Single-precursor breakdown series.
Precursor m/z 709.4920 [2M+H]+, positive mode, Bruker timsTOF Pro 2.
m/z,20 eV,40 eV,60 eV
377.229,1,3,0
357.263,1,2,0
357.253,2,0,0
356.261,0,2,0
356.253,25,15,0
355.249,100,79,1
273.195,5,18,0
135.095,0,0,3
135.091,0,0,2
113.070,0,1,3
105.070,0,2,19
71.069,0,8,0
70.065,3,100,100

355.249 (C21H31N4O+) is most intense at low collision energy but is overtaken by 70.065 (C4H8N+) at high collision energy.
Fragments: 355.249 C21H31N4O+; 273.195 C17H25N2O+; 105.070 C8H9+; 70.065 C4H8N+
Formula: C21H30N4O
Smiles: Cc1ccccc1C(CC(C)C)NC(=O)N1CCCC1c1cnn(C)c1
